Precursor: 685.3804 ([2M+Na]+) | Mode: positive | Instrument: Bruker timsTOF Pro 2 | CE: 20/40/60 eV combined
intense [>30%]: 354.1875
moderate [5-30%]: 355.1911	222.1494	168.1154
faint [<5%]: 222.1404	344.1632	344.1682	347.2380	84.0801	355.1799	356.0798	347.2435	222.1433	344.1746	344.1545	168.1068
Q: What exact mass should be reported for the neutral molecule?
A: 331.1959
Q: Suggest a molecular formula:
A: C17H27F2NO3
Q: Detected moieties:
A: amide, piperidine
Q: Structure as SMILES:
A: O=C(C1CCC(F)(F)CC1)N1CCC(OCC2CCOC2)CC1
